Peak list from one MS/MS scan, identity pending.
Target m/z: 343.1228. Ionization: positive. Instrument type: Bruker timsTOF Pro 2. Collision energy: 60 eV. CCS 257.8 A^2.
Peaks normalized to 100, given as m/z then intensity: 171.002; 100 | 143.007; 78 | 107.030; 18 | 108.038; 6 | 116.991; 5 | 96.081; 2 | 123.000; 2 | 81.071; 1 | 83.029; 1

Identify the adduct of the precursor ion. [M+H]+
Elemental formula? C16H20ClFN2O3
Assigned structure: CNC(=O)CC1(O)CCCN(C(=O)c2ccc(C)c(Cl)c2F)C1
